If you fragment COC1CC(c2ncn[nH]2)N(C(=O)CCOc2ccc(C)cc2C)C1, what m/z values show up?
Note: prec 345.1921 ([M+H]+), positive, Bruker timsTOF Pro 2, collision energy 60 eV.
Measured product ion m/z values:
	137.083 <12%>
	135.081 <18%>
	120.057 <56%>
	105.071 <100%>
	103.055 <18%>
	100.076 <15%>
	96.057 <14%>
	79.055 <17%>
	78.035 <11%>
	77.040 <12%>
	70.042 <18%>
	68.051 <11%>
